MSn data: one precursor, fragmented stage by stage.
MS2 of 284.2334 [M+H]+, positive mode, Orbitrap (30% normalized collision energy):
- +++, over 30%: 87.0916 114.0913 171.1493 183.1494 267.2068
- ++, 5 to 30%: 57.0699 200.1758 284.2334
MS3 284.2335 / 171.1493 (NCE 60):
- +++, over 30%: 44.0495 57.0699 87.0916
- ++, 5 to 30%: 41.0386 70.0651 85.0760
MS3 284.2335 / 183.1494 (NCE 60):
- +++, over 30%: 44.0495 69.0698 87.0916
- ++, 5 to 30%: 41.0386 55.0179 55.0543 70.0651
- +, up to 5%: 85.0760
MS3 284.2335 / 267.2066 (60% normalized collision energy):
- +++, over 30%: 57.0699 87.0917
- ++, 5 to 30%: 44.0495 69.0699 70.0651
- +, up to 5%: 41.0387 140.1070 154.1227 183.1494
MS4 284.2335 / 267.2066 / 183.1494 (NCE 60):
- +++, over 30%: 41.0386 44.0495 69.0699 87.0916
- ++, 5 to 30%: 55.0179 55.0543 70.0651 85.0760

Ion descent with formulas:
C15H30N3O2+, minus C6H11NO gives C9H19N2O+
C15H30N3O2+, minus C5H11NO gives C10H19N2O+
C15H30N3O2+, minus H3N gives C15H27N2O2+, minus C5H8O gives C10H19N2O+
Formula	C15H29N3O2
Smiles	CC(C)CC(=O)N1CCN(C(=O)CCCCCN)CC1
